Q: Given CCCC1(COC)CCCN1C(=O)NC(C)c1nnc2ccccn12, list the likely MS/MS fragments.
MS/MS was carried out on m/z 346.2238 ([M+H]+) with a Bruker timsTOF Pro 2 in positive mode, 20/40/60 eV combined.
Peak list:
major, over 30%: m/z 146.0722 [C8H8N3+] 158.1548 [C9H20NO+] 189.0780 [C9H9N4O+]
moderate, 5 to 30%: m/z 93.0458 [C5H5N2+] 120.0567 [C6H6N3+] 126.1288 [C8H16N+] 184.1342 [C10H18NO2+] 346.2248 [C18H28N5O2+]
Ion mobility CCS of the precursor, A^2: 183.9
